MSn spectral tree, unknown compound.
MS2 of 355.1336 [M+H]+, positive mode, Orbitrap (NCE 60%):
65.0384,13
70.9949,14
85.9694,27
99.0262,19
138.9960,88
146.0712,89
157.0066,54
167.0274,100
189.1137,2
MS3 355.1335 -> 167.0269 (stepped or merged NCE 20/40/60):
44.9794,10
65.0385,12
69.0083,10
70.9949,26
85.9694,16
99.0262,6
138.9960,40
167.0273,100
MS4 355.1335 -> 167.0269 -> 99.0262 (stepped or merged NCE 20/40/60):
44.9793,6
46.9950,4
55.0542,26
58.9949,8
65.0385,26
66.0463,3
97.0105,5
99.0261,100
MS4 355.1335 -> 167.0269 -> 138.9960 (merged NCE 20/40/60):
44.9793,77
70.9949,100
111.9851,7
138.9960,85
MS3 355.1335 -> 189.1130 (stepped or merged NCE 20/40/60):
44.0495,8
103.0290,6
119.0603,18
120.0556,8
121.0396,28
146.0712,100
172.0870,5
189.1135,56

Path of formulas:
C17H19N6OS+ -(C10H12N4)-> C7H7N2OS+ -(C2H4)-> C5H3N2OS+
C17H19N6OS+ -(C7H6N2OS)-> C10H13N4+
formula: C17H18N6OS
smiles: N#Cc1ccc(N2CCN(C(=O)Nc3nc(C4CC4)cs3)CC2)nc1
